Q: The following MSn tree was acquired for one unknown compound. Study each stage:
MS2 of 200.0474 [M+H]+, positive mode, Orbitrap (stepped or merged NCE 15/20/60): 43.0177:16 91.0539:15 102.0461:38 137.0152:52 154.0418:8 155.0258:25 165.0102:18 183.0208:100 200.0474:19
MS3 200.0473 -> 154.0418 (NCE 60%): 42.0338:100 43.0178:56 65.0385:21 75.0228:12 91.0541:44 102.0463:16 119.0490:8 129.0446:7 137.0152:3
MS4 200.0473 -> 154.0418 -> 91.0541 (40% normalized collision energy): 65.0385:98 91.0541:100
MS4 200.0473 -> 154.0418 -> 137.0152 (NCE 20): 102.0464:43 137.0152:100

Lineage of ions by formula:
C9H11ClNO2+ -(CH2O2)-> C8H9ClN+ -(H3N)-> C8H6Cl+
Formula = C9H10ClNO2
Class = Carboxylic acids and derivatives
Smiles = CC(N)(C(=O)O)c1ccccc1Cl
